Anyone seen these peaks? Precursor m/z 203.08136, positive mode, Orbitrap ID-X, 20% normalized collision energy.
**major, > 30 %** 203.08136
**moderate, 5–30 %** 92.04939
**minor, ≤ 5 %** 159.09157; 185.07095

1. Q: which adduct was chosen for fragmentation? [M+H]+
2. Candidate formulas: C11H10N2O2 (-0.7 ppm), C8H14ClF3 (+2.3 ppm), C6H11ClN6 (+3.5 ppm)
3. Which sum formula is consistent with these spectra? C11H10N2O2
4. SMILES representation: O=C(O)c1cccn1Cc1cccnc1
